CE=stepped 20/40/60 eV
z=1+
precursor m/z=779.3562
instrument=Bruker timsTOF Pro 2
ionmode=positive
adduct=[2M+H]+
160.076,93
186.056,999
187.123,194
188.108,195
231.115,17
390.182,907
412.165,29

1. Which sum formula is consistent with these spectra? C23H23N3O3
2. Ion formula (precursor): C46H47N6O6+
3. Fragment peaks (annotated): 390.182 C23H24N3O3+, 188.108 C12H14NO+, 186.056 C11H8NO2+
4. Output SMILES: Cn1cc(C(=O)NC(CN2CCCC2=O)c2ccccc2)c2ccccc2c1=O
